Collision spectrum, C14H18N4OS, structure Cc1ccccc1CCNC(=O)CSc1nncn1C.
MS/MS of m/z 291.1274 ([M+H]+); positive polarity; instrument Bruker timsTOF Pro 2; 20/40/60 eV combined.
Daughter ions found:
84.0556:5[C3H6N3+] 91.0545:10[C7H7+] 103.0543:2[C8H7+] 115.0542:2[C9H7+] 117.0701:5[C9H9+] 119.0858:18[C9H11+] 128.0281:24[C4H6N3S+] 156.0232:100[C5H6N3OS+] 158.0193:5 291.1279:15[C14H19N4OS+]
CCS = 165.6
